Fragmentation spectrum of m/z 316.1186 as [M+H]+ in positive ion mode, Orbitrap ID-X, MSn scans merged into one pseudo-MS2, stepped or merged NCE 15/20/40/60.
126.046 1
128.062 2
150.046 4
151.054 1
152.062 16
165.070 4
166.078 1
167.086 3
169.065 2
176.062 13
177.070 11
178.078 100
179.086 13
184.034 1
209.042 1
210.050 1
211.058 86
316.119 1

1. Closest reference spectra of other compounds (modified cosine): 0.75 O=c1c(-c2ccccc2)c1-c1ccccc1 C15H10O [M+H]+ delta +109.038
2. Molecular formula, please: C18H21NS2
3. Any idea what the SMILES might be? CN(C)CCSC1c2ccccc2CSc2ccccc21
